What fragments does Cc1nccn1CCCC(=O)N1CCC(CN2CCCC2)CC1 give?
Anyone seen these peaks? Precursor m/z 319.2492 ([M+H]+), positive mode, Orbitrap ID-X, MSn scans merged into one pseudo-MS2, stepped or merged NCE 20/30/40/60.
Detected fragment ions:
strong (>30%): 84.0807 [C5H10N+] 152.1433 [C10H18N+] 237.1961 [C14H25N2O+]
medium (5-30%): 81.0698 [C6H9+] 96.0807 [C6H10N+] 98.0963 [C6H12N+] 166.1226 [C10H16NO+] 319.2494 [C18H31N4O+]
weak (<5%): 71.0491 [C4H7O+] 79.0541 [C6H7+] 98.0600 [C5H8NO+] 168.1383 [C10H18NO+]
